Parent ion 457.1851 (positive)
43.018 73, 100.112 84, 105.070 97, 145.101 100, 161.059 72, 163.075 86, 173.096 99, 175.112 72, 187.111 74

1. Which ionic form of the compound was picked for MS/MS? [M+H]+
2. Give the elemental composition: C25H28O8
3. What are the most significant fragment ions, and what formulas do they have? 187.111 C13H15O+, 173.096 C12H13O+, 163.075 C10H11O2+, 105.070 C8H9+, 43.018 C2H3O+
4. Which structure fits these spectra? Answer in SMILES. C=C1C2(C)CC3C4(C)OC(C5OC56C4=CC(=O)OC6(C)C)C3(C)C13C(=O)OC(C)C3(O)C2=O
5. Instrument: Orbitrap ID-X
6. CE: 60% (normalized)
